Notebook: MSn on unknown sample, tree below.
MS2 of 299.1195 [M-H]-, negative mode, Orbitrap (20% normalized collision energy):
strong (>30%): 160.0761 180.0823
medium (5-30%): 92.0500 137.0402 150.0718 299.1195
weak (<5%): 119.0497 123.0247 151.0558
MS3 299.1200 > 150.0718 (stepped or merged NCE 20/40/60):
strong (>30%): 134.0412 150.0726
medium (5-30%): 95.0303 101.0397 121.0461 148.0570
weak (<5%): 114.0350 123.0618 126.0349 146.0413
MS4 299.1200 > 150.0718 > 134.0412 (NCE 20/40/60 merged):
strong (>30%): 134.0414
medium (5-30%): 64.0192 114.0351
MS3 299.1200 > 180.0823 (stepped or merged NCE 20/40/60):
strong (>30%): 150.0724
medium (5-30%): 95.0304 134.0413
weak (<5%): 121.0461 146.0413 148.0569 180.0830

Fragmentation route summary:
C17H16FN2O2- -(C8H7NO2)-> C9H9FN- -(CH4)-> C8H5FN-
- From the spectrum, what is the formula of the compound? C17H17FN2O2
- Compound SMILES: C1CN(C(=O)Nc2ccccc2)CC(c2ccc(F)cc2)O1
